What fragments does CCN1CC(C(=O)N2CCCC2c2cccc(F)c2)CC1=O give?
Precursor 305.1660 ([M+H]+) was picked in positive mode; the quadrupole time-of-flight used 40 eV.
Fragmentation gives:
mz,intensity,formula
84.045,10,C4H6NO+
84.080,3,C5H10N+
100.040,5,C4H6NO2+
109.045,36,C7H6F+
112.076,11,C6H10NO+
129.070,7,C10H9+
134.053,4,C9H7F+
147.062,5,C10H8F+
149.077,100,C10H10F+
166.103,4,C10H13FN+
185.076,2,
188.088,12,C12H11FN+
202.103,4,C13H13FN+
220.114,10,C13H15FNO+
230.097,4,C14H13FNO+
248.109,9,C14H15FNO2+
